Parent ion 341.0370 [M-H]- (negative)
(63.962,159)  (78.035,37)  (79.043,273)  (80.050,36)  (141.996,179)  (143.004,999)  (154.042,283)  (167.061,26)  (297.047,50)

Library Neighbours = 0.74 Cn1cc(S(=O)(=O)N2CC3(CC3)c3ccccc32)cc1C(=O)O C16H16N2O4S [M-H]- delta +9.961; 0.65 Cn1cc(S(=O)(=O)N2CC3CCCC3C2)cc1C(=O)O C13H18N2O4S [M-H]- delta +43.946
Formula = C14H15ClN2O4S
Groups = carboxylic acid; aniline nitrogen; sulfonamide; benzene ring; aryl chloride
Smiles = CCN(c1ccccc1Cl)S(=O)(=O)c1cc(C(=O)O)n(C)c1
Instrument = Bruker timsTOF Pro 2
Collision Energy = 40 eV
Ccs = 245.5
